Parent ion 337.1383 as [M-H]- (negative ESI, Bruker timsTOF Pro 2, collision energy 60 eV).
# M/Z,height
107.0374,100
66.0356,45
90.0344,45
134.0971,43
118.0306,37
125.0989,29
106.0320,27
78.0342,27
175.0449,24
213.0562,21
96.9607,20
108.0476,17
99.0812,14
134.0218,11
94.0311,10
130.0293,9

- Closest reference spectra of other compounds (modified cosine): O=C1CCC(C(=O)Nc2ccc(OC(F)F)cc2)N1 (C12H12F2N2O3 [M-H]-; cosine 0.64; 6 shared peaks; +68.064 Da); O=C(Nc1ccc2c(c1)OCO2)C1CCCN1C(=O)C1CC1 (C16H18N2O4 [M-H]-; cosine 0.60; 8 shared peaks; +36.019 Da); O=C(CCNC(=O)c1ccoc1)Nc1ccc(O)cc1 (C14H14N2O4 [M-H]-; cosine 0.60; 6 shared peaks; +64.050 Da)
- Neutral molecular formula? C17H20F2N2O3
- Determine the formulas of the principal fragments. 107.0374 C6H5NO-; 90.0344 C6H4N-; 78.0342 C5H4N-
- Structural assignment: CC(C)(C)c1cnc(CCC(=O)Nc2ccc(OC(F)F)cc2)o1
